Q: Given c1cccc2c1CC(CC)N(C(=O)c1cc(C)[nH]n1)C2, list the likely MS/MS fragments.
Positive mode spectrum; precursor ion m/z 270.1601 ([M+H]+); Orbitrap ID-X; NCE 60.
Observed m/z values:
53.038 ... 12 | 54.034 ... 5 | 58.065 ... 9 | 91.054 ... 22 | 105.070 ... 19 | 109.039 ... 100 | 115.054 ... 8 | 117.070 ... 29 | 129.070 ... 4 | 130.077 ... 11 | 145.101 ... 9
